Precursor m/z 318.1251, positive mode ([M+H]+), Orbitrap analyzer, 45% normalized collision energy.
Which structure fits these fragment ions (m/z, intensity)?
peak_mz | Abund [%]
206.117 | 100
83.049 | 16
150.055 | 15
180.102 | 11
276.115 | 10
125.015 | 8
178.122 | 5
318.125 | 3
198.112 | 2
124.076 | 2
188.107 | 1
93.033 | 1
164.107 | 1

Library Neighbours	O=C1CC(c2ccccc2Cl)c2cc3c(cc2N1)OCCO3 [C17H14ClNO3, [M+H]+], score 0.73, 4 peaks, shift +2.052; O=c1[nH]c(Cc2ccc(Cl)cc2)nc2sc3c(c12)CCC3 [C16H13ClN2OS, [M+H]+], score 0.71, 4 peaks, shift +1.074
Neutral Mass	317.1183
Candidate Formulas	C18H20ClNO2 (-1.4 ppm), C9H22ClFN5O2P (-1.7 ppm), C19H15N3O2 (+4.4 ppm); 27 CHNOPSFCl formulas within 5 ppm
Formula	C18H20ClNO2
Smiles	CN1C(=O)CC(c2ccc(Cl)cc2)C2=C1CC(C)(C)CC2=O
